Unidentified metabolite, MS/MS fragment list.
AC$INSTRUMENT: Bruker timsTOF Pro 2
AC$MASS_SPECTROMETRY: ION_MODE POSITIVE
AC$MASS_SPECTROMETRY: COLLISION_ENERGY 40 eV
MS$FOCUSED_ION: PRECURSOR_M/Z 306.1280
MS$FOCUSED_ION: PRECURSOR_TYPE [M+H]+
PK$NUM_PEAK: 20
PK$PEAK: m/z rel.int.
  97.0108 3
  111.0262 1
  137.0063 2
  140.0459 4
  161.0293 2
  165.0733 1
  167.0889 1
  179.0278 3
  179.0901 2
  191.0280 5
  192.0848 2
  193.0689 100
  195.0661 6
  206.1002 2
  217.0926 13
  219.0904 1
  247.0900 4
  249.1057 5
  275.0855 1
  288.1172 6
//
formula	C15H19N3O2S
smiles	CNC(=O)Cc1noc(-c2cc3c(s2)CCC(C)(C)C3)n1
